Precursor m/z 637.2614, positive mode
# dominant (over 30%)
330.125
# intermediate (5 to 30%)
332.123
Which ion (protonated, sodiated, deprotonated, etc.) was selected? [2M+Na]+. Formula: C15H21N3O2S. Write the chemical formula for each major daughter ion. 330.125 C15H21N3NaO2S+. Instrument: Bruker timsTOF Pro 2. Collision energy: 20 eV. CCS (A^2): 245.6.
